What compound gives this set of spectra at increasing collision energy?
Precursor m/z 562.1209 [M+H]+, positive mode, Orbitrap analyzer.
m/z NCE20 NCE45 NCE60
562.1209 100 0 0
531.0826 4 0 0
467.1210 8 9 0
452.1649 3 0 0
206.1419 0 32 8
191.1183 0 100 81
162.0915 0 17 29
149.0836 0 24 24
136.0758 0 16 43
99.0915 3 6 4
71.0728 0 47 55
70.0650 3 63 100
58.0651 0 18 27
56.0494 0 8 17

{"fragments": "191.1183 C11H15N2O+; 162.0915 C10H12NO+; 149.0836 C9H11NO+; 136.0758 C8H10NO+; 71.0728 C4H9N+; 70.0650 C4H8N+; 58.0651 C3H8N+; 56.0494 C3H6N+", "formula": "C23H28BrN7O3S", "smiles": "CNS(=O)(=O)c1ccccc1Nc1nc(Nc2ccc(N3CCN(C)CC3)cc2OC)ncc1Br", "name": "ALK inhibitor 1"}
